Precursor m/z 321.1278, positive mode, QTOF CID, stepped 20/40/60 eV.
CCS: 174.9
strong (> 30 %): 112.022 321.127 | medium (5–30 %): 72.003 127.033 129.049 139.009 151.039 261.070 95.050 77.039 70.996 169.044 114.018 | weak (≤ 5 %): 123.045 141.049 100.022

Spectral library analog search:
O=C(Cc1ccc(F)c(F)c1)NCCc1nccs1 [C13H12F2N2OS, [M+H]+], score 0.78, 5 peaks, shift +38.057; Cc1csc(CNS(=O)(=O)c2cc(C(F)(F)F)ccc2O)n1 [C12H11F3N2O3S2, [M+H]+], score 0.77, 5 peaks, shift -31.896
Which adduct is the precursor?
[M+H]+
State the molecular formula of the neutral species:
C16H20N2O3S
Any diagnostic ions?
77.039 = phenyl
Give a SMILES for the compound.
CCCOc1ccccc1OCC(=O)NCc1nc(C)cs1
